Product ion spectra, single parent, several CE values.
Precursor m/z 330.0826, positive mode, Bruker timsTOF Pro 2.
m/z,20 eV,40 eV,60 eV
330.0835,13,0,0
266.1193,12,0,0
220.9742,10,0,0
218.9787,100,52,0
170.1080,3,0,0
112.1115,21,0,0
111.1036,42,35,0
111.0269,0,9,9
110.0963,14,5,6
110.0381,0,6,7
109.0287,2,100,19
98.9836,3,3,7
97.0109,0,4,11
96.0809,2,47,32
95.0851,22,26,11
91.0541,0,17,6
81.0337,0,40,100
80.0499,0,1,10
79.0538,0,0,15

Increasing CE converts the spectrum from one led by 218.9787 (C7H7O4S2+) to one led by 81.0337 (C5H5O+).
Selected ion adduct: [M+H-CH3OH]+
What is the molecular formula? C15H23NO5S2
Assigned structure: COC1C(C)C(NS(=O)(=O)c2ccccc2S(C)(=O)=O)C1(C)C
Annotated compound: 2-methanesulfonyl-N-(3-methoxy-2,2,4-trimethylcyclobutyl)benzene-1-sulfonamide
